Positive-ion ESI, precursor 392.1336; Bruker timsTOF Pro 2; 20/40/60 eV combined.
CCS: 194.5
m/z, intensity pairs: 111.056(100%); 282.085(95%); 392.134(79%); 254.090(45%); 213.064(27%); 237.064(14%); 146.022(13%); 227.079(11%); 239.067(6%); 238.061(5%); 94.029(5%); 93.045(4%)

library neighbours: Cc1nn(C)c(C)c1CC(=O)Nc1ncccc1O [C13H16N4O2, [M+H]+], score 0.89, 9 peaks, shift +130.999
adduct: [M+H]+
formula: C18H16F3N5O2
rdbe: 12
smiles: Cc1nn(-c2ccc(C(F)(F)F)cn2)c(C)c1CC(=O)Nc1ncccc1O
